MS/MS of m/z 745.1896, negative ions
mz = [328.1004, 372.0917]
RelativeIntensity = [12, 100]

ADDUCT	[2M-H]-
NEUTRAL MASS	373.0984
FORMULA	C19H19NO5S
FRAGMENTS	372.0917 C19H18NO5S-, 328.1004 C18H18NO3S-
SMILES	O=C(O)C1CCN(C(=O)c2cccc(CS(=O)(=O)c3ccccc3)c2)C1
INSTRUMENT	Bruker timsTOF Pro 2
COLLISION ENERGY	40 eV
CCS	250.9
